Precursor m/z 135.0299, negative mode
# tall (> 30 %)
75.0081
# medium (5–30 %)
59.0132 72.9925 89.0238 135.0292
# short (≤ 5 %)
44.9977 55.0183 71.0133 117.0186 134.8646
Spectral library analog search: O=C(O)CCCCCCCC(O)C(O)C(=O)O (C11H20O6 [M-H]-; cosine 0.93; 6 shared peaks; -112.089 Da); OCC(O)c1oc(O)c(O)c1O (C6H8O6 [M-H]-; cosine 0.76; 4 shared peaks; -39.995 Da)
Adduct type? [M-H]-
Suggest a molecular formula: C4H8O5
Observed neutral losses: CH2O2 (formic acid (or H2O + CO)) to 89.0238
Compound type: Organic oxygen compounds / Organooxygen compounds
Any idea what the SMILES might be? O=C(O)C(O)C(O)CO
Molecule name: L-threonic acid
Which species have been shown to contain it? Arabidopsis thaliana, Solanum lycopersicum, Homo sapiens, among others
MS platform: Orbitrap ID-X
CE: NCE 30
